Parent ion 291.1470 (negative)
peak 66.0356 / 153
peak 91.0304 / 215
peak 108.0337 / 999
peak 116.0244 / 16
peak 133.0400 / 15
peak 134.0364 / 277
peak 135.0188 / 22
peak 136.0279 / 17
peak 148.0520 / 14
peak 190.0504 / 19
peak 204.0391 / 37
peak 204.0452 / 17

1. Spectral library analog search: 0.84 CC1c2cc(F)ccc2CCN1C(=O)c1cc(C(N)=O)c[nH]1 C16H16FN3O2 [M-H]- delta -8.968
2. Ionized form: [M-H]-
3. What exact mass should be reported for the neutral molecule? 292.1535
4. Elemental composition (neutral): C14H20N4O3
5. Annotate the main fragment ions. 134.0364 C6H4N3O-, 108.0337 C5H4N2O-, 91.0304 C5H3N2-
6. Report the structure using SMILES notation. CC(C)CC1C(=O)NCCN1C(=O)c1cc(C(N)=O)c[nH]1
7. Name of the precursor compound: 5-[2-(2-methylpropyl)-3-oxopiperazine-1-carbonyl]-1H-pyrrole-3-carboxamide
8. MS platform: Bruker timsTOF Pro 2
9. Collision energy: 60 eV
10. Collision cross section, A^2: 174.1
